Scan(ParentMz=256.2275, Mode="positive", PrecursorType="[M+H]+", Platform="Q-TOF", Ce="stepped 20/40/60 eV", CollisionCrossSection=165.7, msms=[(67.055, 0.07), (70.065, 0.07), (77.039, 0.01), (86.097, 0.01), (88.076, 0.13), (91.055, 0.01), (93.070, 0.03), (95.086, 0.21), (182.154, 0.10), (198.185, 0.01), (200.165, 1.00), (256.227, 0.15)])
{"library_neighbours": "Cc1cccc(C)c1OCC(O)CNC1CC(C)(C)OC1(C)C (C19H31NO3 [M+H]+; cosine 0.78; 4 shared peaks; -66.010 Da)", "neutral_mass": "255.2198", "formula": "C15H29NO2", "groups": "alcohol; secondary amine", "smiles": "CC1(C)CC(NC2CCC(CO)CC2)C(C)(C)O1"}
